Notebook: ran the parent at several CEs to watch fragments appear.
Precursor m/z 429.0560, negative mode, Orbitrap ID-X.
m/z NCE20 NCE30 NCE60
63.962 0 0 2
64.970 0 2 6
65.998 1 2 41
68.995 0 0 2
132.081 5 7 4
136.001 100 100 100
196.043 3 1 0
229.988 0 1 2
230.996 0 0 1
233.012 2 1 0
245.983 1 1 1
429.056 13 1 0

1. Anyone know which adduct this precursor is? [M-H]-
2. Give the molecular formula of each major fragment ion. 65.998 C3NO-
3. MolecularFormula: C18H17F3N2O3S2
4. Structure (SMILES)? Cc1sc(-c2cc(C(F)(F)F)on2)cc1S(=O)(=O)NCC(C)c1ccccc1
